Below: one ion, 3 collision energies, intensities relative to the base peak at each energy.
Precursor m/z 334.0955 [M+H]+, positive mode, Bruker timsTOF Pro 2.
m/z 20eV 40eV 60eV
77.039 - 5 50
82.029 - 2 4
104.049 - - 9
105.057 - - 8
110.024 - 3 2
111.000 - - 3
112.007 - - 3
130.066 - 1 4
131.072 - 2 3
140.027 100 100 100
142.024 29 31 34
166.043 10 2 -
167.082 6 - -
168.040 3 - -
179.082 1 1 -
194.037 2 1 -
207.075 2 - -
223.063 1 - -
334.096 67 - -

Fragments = 140.027 C7H7ClN+; 77.039 C6H5+
Formula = C16H16ClN3O3
Smiles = Cc1cc(C(=O)N(C)C2CCN(c3ccccc3Cl)C2=O)on1
